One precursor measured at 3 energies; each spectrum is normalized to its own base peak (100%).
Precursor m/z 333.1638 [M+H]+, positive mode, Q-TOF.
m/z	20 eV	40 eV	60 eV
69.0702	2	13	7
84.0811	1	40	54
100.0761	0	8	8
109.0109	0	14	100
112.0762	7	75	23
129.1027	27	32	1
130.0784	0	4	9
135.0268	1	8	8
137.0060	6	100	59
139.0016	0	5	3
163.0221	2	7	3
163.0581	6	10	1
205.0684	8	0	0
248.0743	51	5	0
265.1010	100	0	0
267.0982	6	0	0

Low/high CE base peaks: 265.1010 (C13H17N2O2S+) / 109.0109 (C6H5S+).
MS2 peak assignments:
265.1010 C13H17N2O2S+; 248.0743 C13H14NO2S+; 137.0060 C7H5OS+; 129.1027 C6H13N2O+; 112.0762 C6H10NO+; 109.0109 C6H5S+; 84.0811 C5H10N+; 69.0702 C5H9+
Formula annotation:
C18H24N2O2S
In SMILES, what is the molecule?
CC(C)=CCSc1ccccc1C(=O)N1CCCC(C(N)=O)C1
Identified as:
1-{2-[(3-methylbut-2-en-1-yl)sulfanyl]benzoyl}piperidine-3-carboxamide
